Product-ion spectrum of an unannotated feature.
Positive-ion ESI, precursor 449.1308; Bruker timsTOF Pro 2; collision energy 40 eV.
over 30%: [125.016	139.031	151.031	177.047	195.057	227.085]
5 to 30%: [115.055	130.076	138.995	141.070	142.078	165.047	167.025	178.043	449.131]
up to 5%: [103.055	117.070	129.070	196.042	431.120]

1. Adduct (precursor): [M+H]+
2. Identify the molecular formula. C22H25ClN2O4S
3. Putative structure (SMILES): CNS(=O)(=O)c1cccc2c1CCN(C(=O)C1(c3ccccc3Cl)CCOCC1)C2
